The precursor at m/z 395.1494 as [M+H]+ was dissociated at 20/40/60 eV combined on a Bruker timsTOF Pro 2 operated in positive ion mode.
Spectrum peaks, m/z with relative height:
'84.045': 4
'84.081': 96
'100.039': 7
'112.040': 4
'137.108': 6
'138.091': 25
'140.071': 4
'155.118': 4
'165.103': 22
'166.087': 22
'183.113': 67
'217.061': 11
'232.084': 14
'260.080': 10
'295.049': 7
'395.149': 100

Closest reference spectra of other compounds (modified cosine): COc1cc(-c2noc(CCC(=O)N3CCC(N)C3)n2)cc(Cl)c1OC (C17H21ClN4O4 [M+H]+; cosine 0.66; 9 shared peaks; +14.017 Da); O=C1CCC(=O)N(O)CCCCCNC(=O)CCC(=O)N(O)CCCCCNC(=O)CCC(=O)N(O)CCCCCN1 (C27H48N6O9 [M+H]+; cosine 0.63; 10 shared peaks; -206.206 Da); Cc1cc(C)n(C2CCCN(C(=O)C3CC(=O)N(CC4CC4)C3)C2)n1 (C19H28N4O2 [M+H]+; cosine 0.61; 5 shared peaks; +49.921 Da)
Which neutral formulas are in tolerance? C19H19ClN8 (0.0 ppm), C18H23ClN4O4 (+3.4 ppm), C18H28F2O3S2 (-6.8 ppm); 145 CHNOPSFCl formulas within 10 ppm
Q: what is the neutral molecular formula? C18H23ClN4O4
Any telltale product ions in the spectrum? 84.081 = tetrahydropyridinium (piperidine type)
Please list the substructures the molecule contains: amide, methoxy, primary amine, benzene ring, piperidine, aryl chloride
Please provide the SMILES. COc1cc(-c2noc(CCC(=O)N3CCCC(N)C3)n2)cc(Cl)c1OC
Which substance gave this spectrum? 1-(3-aminopiperidin-1-yl)-3-[3-(3-chloro-4,5-dimethoxyphenyl)-1,2,4-oxadiazol-5-yl]propan-1-one
